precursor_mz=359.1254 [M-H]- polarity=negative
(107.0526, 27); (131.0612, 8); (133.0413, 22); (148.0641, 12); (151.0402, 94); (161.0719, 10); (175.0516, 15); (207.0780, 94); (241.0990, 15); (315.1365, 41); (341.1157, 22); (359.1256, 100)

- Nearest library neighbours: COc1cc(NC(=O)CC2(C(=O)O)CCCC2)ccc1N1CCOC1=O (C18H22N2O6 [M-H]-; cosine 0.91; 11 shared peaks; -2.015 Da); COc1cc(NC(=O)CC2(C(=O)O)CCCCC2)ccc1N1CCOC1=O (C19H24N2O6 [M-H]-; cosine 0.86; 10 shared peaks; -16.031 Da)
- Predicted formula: C18H20N2O6
- Can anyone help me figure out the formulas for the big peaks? 315.1365 C17H19N2O4-, 207.0780 C10H11N2O3-, 151.0402 C8H7O3-, 133.0413 C7H5N2O-, 107.0526 C7H7O-
- Proposed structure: COc1cc(NC(=O)C2CC=CCC2C(=O)O)ccc1N1CCOC1=O
- Instrument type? Bruker timsTOF Pro 2
- Which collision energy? stepped 20/40/60 eV
- CCS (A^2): 192.8
